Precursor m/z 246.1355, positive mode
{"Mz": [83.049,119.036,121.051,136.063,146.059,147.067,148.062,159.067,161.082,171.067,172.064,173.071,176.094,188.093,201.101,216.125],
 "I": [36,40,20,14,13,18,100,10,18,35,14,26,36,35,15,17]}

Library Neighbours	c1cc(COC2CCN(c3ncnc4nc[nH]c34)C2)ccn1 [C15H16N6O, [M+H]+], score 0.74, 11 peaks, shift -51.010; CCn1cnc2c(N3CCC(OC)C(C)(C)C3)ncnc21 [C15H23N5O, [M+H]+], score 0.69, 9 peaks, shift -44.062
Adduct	[M+H]+
Neutral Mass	245.1277
Formula	C12H15N5O
Precursor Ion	C12H16N5O+
Fragments	188.093 C9H10N5+; 176.094 C8H10N5+; 171.067 C9H7N4+; 148.062 C6H6N5+; 147.067 C7H7N4+; 121.051 C5H5N4+; 119.036 C5H3N4+; 83.049 C5H7O+
Groups	imidazole; pyrimidine
Smiles	N(c1ncnc2c1ncn2CC)C1C2COCC21
Instrument	Bruker timsTOF Pro 2
Collision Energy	40 eV
Ccs	156.8
